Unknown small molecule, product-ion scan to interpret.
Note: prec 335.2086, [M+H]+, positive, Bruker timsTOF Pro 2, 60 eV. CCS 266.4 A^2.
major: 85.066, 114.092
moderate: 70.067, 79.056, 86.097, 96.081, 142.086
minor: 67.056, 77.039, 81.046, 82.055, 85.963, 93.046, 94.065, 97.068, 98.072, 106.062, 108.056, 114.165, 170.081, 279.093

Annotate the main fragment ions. 142.086 C7H12NO2+; 114.092 C6H12NO+; 96.081 C6H10N+; 85.066 C5H9O+; 70.067 C4H8N+. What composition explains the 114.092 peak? C6H12NO+. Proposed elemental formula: C17H26N4O3. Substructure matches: amide; lactam; alcohol; pyrazole. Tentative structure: Cc1c(NC(=O)CN2CCCCC(O)C2=O)cnn1C1CCCC1.
